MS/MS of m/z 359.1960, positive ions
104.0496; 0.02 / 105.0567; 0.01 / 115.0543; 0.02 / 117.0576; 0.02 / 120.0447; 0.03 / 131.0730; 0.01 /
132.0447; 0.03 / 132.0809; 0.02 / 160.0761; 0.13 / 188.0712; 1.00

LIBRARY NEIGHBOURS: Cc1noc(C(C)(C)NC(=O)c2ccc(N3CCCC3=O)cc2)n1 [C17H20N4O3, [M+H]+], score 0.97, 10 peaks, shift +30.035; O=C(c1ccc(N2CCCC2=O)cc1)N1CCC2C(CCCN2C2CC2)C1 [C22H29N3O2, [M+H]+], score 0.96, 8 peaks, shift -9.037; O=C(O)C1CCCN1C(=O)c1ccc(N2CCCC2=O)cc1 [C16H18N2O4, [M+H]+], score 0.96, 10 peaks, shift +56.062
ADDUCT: [M+H]+
NEUTRAL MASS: 358.1893
FORMULA: C20H26N2O4
SMILES: c1cc(C(=O)OCC(=O)N2CC(C)CC(C)C2)ccc1N1CCCC1=O
INSTRUMENT: Bruker timsTOF Pro 2
COLLISION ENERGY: stepped 20/40/60 eV
CCS: 195.4
